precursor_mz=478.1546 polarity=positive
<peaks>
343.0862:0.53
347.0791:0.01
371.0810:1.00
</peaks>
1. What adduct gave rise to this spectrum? [M+H]+
2. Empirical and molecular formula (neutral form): C24H23N5O4S
3. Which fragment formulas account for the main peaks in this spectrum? 371.0810 C17H15N4O4S+, 343.0862 C16H15N4O3S+
4. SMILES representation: COc1ccccc1-c1nc(SCC(=O)Nc2ccccc2C)c2c(=O)n(C)c(=O)n(C)c2n1
5. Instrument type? Orbitrap ID-X
6. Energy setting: NCE 30
